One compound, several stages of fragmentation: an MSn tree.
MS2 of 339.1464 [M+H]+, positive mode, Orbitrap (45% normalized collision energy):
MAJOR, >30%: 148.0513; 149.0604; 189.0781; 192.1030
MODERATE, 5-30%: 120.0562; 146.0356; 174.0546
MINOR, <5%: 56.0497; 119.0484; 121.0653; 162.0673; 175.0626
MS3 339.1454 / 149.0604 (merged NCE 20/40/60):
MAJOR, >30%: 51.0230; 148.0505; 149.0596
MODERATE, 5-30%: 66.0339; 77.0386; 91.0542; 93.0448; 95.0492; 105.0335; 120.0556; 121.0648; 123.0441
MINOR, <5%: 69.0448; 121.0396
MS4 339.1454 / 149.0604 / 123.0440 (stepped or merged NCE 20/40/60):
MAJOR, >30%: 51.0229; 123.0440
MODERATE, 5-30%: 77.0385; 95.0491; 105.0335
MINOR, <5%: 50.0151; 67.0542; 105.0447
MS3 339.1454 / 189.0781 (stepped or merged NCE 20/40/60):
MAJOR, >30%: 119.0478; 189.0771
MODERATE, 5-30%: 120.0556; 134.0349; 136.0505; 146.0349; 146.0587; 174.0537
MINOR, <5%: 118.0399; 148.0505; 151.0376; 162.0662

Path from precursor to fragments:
C18H19N4O3+, minus C9H10N4O gives C9H9O2+, minus C2H2 gives C7H7O2+
C18H19N4O3+, minus C9H10O2 gives C9H9N4O+
Top-ranked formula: C18H18N4O3
Putative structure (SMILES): O1CCOc2cc(CN(CC)C(=O)c3cnc4nc[nH]c4c3)ccc21
